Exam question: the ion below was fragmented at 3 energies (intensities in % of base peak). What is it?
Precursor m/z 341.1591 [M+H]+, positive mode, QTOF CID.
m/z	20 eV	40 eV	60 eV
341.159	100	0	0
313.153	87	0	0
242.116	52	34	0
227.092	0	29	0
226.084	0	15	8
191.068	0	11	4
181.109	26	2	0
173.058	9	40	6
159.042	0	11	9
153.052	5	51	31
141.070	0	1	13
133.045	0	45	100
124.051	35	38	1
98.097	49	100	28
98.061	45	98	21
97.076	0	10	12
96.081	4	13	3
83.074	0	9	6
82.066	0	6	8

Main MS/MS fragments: 226.084 C12H11F3N+, 181.109 C8H13N4O+, 173.058 C9H8F3+, 159.042 C8H6F3+, 124.051 C5H6N3O+, 98.061 C5H8NO+. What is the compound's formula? C16H19F3N4O. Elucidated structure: CCN(CCc1ccc(C(F)(F)F)cc1)C(=O)c1nnn(C)c1C.
